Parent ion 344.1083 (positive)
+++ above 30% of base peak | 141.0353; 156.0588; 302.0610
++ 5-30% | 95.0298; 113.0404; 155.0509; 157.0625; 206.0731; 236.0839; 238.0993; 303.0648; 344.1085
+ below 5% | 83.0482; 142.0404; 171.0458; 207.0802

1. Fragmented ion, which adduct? [M+H]+
2. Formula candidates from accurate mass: C15H22NO4PS (+0.9 ppm), C14H18FN3O4S (+2.4 ppm), C13H23ClFNO4S (-2.9 ppm), C9H21N5O5S2 (+7.6 ppm), C11H14FN7O5 (-8.8 ppm); 76 CHNOPSFCl formulas within 10 ppm
3. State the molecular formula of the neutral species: C14H18FN3O4S
4. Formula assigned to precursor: C14H19FN3O4S+
5. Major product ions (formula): 302.0610 C11H13FN3O4S+; 155.0509 C8H8FO2+; 141.0353 C7H6FO2+; 113.0404 C6H6FO+; 95.0298 C6H4F+
6. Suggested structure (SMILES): COc1cc(F)c(S(=O)(=O)Nc2ccnn2C(C)C)cc1OC
7. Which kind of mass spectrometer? Bruker timsTOF Pro 2
8. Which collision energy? 20/40/60 eV combined
9. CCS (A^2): 176.5
